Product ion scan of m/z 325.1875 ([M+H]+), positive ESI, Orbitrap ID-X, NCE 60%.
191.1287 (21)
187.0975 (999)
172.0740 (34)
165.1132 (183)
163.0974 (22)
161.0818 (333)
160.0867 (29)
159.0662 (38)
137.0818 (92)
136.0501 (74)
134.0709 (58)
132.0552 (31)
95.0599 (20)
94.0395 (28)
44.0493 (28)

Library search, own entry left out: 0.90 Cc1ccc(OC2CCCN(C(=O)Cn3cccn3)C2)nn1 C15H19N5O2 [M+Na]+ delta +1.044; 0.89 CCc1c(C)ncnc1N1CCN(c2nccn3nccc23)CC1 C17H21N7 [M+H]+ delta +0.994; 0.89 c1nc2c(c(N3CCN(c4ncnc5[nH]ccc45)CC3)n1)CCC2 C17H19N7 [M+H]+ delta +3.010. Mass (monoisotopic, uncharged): 324.1811. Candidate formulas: C13H26F2N4OS (+2.1 ppm), C8H21F5N8 (-2.2 ppm), C16H20N8 (-2.7 ppm), C13H29N2O5P (-3.7 ppm); 14 CHNOPSFCl formulas within 5 ppm. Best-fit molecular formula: C16H20N8. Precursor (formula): C16H21N8+. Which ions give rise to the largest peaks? 187.0975 C10H11N4+, 165.1132 C8H13N4+, 161.0818 C8H9N4+. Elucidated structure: CCNc1nccc(N2CCN(c3nccn4nccc34)CC2)n1.
